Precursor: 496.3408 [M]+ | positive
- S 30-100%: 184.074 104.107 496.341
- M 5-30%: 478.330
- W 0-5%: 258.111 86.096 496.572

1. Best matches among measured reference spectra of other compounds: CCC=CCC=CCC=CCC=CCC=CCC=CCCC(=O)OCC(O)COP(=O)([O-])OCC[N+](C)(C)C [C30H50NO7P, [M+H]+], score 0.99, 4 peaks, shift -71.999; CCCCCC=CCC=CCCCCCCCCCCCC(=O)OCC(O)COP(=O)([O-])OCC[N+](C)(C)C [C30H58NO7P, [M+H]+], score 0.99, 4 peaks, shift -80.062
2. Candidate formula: C24H51NO7P+
3. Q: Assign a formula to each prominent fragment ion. 478.330 C24H49NO6P+; 184.074 C5H15NO4P+; 104.107 C5H14NO+
4. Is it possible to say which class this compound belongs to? Glycerophospholipids / Glycerophosphocholines
5. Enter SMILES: CCCCCCCCCCCCCCCC(=O)OCC(O)COP(=O)(O)OCC[N+](C)(C)C
6. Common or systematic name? 1-Palmitoyl-sn-glycero-3-phosphocholine
7. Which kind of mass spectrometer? Orbitrap ID-X
8. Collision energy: 20% (normalized)
